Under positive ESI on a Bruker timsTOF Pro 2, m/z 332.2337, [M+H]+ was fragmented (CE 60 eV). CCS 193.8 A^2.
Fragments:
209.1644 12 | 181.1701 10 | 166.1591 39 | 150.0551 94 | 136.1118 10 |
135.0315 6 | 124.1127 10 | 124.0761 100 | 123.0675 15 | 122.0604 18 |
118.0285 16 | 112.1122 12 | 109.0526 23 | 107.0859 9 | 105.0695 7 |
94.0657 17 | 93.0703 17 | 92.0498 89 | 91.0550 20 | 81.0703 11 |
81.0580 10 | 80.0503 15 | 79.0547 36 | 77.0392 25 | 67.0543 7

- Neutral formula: C19H29N3O2
- Compound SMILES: CN1CCC2(CCC(NC(=O)Cc3ccc(OC)cn3)CC2)CC1
- Known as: 2-(5-methoxypyridin-2-yl)-N-{3-methyl-3-azaspiro[5.5]undecan-9-yl}acetamide
